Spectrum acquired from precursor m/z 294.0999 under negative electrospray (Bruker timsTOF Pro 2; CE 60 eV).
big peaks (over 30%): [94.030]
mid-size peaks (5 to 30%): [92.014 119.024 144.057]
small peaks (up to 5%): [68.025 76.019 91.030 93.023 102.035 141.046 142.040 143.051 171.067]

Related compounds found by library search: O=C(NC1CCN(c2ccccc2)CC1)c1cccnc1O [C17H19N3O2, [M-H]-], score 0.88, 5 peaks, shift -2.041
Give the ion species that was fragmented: [M-H]-
Computed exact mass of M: 295.1069
Best-fit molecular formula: C15H13N5O2
Give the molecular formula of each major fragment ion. 144.057 C8H6N3-, 94.030 C5H4NO-, 92.014 C5H2NO-
Predicted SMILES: n1cccc(C(=O)NCc2ccc(-n3cncn3)cc2)c1O
Exam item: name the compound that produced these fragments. 2-hydroxy-N-{[4-(1H-1,2,4-triazol-1-yl)phenyl]methyl}pyridine-3-carboxamide
